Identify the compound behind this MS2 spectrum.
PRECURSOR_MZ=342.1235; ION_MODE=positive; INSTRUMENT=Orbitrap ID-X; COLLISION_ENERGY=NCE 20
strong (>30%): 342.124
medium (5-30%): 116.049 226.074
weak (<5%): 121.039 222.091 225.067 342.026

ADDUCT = [M+H]+
FORMULA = C21H15N3O2
SMILES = Cc1ccc2c(c1)N(Cc1ccc(C#N)cc1)C(=O)c1cccnc1O2
NAME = 4-{[8-methyl-5-oxopyrido[2,3-b][1,5]benzoxazepin-6(5H)-yl]methyl}benzonitrile
